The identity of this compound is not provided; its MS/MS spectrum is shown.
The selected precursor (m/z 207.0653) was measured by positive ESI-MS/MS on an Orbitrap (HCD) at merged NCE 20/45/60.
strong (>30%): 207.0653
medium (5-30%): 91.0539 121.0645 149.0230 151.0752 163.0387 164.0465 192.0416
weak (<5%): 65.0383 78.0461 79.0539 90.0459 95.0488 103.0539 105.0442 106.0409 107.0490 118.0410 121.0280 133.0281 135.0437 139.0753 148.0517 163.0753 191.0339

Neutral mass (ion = [M+H]+): 207.0653 - 1.0073 = 206.0580 Da.
5 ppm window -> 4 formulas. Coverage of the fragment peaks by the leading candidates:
C11H10O4 +0.6 ppm, 99%
C9H12F2OS +1.6 ppm, 75%
C6H11ClN4O2 +4.7 ppm, 31%
m/z 148.0517 is explained by C11H10O4 as C9H8O2+; no subformula of C9H12F2OS matches it.
Formula C11H10O4 matches the most product ion signal (+0.6 ppm, 7 rings plus double bonds).
Key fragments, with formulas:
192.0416 C10H8O4+, loss of a methyl radical (CH3)
164.0465 C9H8O3+, loss of C2H3O
163.0753 C10H11O2+, loss of CO2
163.0387 C9H7O3+, loss of C2H4O
149.0230 C8H5O3+, loss of C3H6O
148.0517 C9H8O2+, loss of C2H3O2
Answer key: citropten (C11H10O4); SMILES COc1cc(OC)c2ccc(=O)oc2c1
Pathway, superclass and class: Shikimates and Phenylpropanoids; Coumarins; Simple coumarins
